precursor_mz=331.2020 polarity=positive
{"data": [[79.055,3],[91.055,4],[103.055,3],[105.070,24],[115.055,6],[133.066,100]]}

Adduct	[M+H]+
Candidate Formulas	C10H28FN6O3P (+0.8 ppm), C19H26N2O3 (+1.2 ppm), C16H27FN2O4 (-2.3 ppm), C9H27FN8O2S (-4.4 ppm); 26 CHNOPSFCl formulas within 10 ppm
Formula	C19H26N2O3
Smiles	CCc1ccccc1C(=O)N1CCC(C2OCCC2C(N)=O)CC1
Instrument	Bruker timsTOF Pro 2
Collision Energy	40 eV
Ccs	180.3
